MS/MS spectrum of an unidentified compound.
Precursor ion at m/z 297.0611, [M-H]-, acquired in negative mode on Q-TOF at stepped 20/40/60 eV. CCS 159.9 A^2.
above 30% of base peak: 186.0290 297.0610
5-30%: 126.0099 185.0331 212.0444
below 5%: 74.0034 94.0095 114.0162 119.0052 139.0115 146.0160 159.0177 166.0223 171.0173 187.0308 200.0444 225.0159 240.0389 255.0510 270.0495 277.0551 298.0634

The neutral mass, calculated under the [M-H]- assumption, is 297.0611 + 1.0073 = 298.0684 Da.
Accurate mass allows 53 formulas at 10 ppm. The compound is C12H9F3N4O2 (+2.1 ppm, 9 rings plus double bonds).
Working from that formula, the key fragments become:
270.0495 C11H7F3N3O2-, loss of hydrogen cyanide (CHN)
240.0389 C10H5F3N3O-, loss of C2H3NO
212.0444 C9H5F3N3-, loss of C3H3NO2
186.0290 C7H3F3N3-, loss of C5H5NO2
185.0331 C8H4F3N2-, loss of C4H4N2O2
166.0223 C7H2F2N3-, loss of C5H6FNO2
146.0160 C7HFN3-, loss of C5H7F2NO2
Bond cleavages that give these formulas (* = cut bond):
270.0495 *c1nc(NC2CC(=O)N(C)C2=O)ccc1C(F)(F)F
212.0444 *CC(*)Nc1ccc(C(F)(F)F)c(C#N)n1
186.0290 *Nc1ccc(C(F)(F)F)c(C#N)n1
Solution: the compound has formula C12H9F3N4O2 and SMILES CN1C(=O)CC(Nc2ccc(C(F)(F)F)c(C#N)n2)C1=O.
